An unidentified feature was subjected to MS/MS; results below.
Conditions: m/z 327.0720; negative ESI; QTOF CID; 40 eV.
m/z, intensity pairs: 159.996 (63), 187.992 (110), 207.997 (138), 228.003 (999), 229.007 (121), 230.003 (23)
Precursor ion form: [M-H]-. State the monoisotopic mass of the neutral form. 328.0790. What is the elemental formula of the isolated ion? C15H14ClF2N2O2-. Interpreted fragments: 228.003 C10H5ClF2NO-; 207.997 C10H4ClFNO-; 159.996 C9H3ClN-. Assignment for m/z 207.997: C10H4ClFNO-. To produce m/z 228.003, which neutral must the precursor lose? C5H9NO. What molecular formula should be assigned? C15H15ClF2N2O2. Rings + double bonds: 8. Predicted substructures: amide, benzene ring, pyridine, aryl chloride. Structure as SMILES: CC(C)NC(=O)COc1cc(C(F)F)nc2ccc(Cl)cc12. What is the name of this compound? 2-{[6-chloro-2-(difluoromethyl)quinolin-4-yl]oxy}-N-(propan-2-yl)acetamide.
